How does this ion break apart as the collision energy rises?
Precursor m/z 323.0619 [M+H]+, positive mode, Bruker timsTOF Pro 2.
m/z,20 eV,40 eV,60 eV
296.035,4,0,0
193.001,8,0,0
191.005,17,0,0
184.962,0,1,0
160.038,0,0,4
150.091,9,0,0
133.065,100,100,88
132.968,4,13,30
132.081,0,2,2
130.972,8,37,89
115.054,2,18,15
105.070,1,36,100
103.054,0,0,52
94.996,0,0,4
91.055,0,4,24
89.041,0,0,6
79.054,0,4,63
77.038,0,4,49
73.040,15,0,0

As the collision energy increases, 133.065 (C9H9O+) gives way to 105.070 (C8H9+) as the dominant ion.
Q: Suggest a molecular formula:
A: C15H15ClN2O2S
Q: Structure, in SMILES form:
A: O=C(NCc1ccc(Cl)s1)NC1c2ccccc2CC1O
Q: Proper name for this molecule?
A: 1-[(5-chlorothiophen-2-yl)methyl]-3-[(1R,2S)-2-hydroxy-2,3-dihydro-1H-inden-1-yl]urea
